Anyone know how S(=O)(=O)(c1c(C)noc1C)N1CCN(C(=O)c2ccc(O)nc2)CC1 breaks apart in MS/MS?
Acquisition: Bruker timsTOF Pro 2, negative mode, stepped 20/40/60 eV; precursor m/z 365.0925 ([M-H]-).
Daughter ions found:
'365.0937','1.00' (C15H17N4O5S-)
'206.0940','0.36' (C10H12N3O2-)
'244.0772','0.19' (C9H14N3O3S-)
'204.0782','0.15' (C10H10N3O2-)
'163.0514','0.07' (C8H7N2O2-)
'177.0669','0.05' (C9H9N2O2-)
'93.0225','0.04'
'94.0307','0.04' (C5H4NO-)
'149.0368','0.03' (C7H5N2O2-)
'121.0170','0.03'
'96.0459','0.02' (C5H6NO-)
'108.0459','0.02' (C6H6NO-)
'270.0565','0.02' (C10H12N3O4S-)
CCS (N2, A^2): 189.1
